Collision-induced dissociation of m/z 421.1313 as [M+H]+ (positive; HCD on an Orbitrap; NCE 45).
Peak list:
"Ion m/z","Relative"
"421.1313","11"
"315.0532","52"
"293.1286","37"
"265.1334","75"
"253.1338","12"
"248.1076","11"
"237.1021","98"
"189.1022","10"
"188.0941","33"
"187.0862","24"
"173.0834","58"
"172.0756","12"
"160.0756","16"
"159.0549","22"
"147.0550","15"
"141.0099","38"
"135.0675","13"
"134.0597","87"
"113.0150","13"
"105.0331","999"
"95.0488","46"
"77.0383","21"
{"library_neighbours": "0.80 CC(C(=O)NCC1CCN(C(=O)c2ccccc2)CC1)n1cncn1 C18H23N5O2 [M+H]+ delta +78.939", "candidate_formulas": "C24H21ClN2O3 (-0.1 ppm), C16H22ClF5N2O3 (+0.3 ppm), C14H27ClF2N4O2S2 (+2.0 ppm), C17H17F5N4O3 (+4.6 ppm), C11H25FN6O6S2 (-4.9 ppm); 107 CHNOPSFCl formulas within 5 ppm", "formula": "C24H21ClN2O3", "fragments": "315.0532 C16H12ClN2O3+; 293.1286 C18H17N2O2+; 265.1334 C17H17N2O+; 237.1021 C15H13N2O+; 141.0099 C7H6ClO+; 134.0597 C8H8NO+; 105.0331 C7H5O+; 95.0488 C6H7O+", "diagnostic_ions": "105.0331 = benzoyl; 77.0383 = phenyl", "smiles": "C(=O)(c1ccccc1)N1CCCc2ccc(NC(=O)COc3ccc(Cl)cc3)cc21", "name": "N-(1-benzoyl-1,2,3,4-tetrahydroquinolin-7-yl)-2-(4-chlorophenoxy)acetamide"}
